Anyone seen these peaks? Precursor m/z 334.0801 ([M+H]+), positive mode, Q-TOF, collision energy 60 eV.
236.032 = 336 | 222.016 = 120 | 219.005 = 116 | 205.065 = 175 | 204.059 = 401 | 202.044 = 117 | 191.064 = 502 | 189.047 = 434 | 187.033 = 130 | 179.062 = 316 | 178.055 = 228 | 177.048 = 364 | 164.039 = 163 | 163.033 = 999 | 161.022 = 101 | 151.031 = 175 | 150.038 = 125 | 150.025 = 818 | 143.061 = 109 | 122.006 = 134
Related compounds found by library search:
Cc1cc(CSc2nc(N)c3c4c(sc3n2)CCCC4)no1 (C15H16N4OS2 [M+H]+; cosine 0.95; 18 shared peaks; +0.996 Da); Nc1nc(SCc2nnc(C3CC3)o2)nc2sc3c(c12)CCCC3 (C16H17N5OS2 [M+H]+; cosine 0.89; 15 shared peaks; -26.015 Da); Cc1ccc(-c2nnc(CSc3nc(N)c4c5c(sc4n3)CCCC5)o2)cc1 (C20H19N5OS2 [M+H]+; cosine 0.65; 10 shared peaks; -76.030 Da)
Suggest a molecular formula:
C14H15N5OS2
Formula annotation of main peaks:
236.032 C10H10N3S2+, 222.016 C9H8N3S2+, 219.005 C10H7N2S2+, 204.059 C10H10N3S+, 202.044 C10H8N3S+, 191.064 C10H11N2S+, 189.047 C10H9N2S+, 187.033 C10H7N2S+
What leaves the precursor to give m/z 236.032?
C4H6N2O
Detected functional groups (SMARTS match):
thioether, thiophene, pyrimidine
Report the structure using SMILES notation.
Cc1nnc(CSc2nc(N)c3c4c(sc3n2)CCCC4)o1
